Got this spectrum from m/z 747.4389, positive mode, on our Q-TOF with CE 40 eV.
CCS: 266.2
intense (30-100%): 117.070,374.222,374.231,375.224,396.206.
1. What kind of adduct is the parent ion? [2M+H]+
2. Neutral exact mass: 373.2154
3. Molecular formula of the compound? C24H27N3O
4. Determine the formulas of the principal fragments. 374.222 C24H28N3O+; 117.070 C9H9+
5. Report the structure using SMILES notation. Cc1ccc(CN(C(=O)NCc2cccn2C)C2CCc3ccccc32)cc1
